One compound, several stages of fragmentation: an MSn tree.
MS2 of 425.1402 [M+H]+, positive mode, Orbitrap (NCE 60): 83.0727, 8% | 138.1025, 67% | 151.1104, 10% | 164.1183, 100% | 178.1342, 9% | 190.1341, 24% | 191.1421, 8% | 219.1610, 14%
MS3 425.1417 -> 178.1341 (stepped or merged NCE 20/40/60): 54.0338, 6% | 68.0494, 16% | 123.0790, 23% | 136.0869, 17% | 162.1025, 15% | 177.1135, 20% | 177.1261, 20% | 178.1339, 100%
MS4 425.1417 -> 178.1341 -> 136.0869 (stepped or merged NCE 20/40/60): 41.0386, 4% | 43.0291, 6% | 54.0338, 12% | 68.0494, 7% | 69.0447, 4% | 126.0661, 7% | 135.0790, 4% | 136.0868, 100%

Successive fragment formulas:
C19H26ClN4O3S+ -(C9H10ClNO3S)-> C10H16N3+ -(C3H6)-> C7H10N3+
formula	C19H25ClN4O3S
smiles	COc1ccc(S(=O)(=O)N2CCCC(c3nnc4n3CCCCC4)C2)cc1Cl
